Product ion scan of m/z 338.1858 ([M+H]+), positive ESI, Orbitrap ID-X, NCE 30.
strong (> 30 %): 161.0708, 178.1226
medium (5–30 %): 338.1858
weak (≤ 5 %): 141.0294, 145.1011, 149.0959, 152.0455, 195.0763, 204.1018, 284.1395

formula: C20H23N3O2
fragments: 178.1226 C11H16NO+; 161.0708 C9H9N2O+; 149.0959 C10H13O+
rdbe: 11
smiles: COc1ccc2c(c1)CCN(C(=O)Nc1ccc3c(n1)CCC3)CC2
